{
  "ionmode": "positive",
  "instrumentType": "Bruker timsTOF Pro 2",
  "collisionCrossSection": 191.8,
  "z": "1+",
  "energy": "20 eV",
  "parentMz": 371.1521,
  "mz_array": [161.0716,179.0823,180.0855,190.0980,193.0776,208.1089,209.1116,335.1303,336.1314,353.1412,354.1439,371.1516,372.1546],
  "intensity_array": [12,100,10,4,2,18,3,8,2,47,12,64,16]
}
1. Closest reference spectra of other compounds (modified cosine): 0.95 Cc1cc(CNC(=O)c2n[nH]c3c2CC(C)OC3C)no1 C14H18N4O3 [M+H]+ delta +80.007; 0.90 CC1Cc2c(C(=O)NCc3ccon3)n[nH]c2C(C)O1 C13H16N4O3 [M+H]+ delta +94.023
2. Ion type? [M+H]+
3. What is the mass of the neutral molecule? 370.1441
4. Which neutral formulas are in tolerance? C11H21ClF2N8O2 (+1.1 ppm), C13H27ClN4O4S (+1.8 ppm), C19H19FN4O3 (+1.9 ppm); 88 CHNOPSFCl formulas within 10 ppm
5. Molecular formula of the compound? C19H19FN4O3
6. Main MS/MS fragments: 353.1412 C19H18FN4O2+; 335.1303 C19H16FN4O+; 190.0980 C10H12N3O+
7. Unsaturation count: 12
8. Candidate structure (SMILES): CC1Cc2c(C(=O)NCc3cc(-c4ccccc4F)on3)n[nH]c2C(C)O1
